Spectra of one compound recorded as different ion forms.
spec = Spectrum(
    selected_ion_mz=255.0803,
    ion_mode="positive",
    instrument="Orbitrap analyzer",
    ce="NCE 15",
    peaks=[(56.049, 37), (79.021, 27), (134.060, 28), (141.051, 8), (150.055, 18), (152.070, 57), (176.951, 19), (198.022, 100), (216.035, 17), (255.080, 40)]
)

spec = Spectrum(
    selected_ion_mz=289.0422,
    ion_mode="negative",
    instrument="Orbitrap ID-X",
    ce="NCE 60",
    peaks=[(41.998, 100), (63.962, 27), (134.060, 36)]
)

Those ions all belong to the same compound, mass 254.0730 from 255.0803 as [M+H]+; 254.0728 from 289.0422 as [M+Cl]-.
Chemical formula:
C11H14N2O3S
Interpreted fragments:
from the [M+H]+ precursor, 198.022 C8H8NO3S+, 134.060 C8H8NO+, 56.049 C3H6N+
Canonical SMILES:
Cc1ccc(S(=O)(=O)NC2CC2)cc1C(N)=O
